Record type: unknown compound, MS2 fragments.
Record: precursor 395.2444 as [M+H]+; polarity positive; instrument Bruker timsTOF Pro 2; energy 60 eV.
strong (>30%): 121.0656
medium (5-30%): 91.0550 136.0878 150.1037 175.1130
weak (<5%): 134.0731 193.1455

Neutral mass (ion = [M+H]+): 395.2444 - 1.0073 = 394.2371 Da.
Accurate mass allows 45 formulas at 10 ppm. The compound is C23H30N4O2 (+0.6 ppm, 11 rings plus double bonds).
So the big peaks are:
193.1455 C10H17N4+, loss of C13H14O2
175.1130 C12H15O+, loss of C11H16N4O
150.1037 C8H12N3+, loss of C15H19NO2
136.0878 C7H10N3+, loss of C16H21NO2
121.0656 C8H9O+, loss of C15H22N4O
91.0550 C7H7+, loss of C16H24N4O2
Substructure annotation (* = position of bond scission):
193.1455 *N1CCCN(c2ccc(C)nn2)CC1
175.1130 *C1(c2cccc(OC)c2)CCCC1
Formula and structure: C23H30N4O2; COc1cccc(C2(C(=O)N3CCCN(c4ccc(C)nn4)CC3)CCCC2)c1
